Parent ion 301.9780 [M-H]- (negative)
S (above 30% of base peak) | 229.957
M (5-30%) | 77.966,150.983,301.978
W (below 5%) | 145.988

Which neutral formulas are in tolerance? C14H7ClNO3P (+0.2 ppm), C8H8F3NO4S2 (+2.0 ppm), C11H7F2NO3S2 (+5.7 ppm); 57 CHNOPSFCl formulas within 10 ppm
Which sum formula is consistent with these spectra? C8H8F3NO4S2
What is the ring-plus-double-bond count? 4
Propose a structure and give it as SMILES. O=C(O)CCNS(=O)(=O)c1ccc(C(F)(F)F)s1
MS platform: Bruker timsTOF Pro 2
Collision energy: 20/40/60 eV combined
Collision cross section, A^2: 153.7
